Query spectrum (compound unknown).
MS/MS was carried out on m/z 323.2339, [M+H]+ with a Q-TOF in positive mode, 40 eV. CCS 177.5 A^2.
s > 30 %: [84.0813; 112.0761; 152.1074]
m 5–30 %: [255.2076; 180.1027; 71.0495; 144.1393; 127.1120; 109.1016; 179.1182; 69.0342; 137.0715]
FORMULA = C18H30N2O3
SMILES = C(CC(C)NC(=O)C1CCCN(C(=O)C2CC2)C1)C1CCCO1
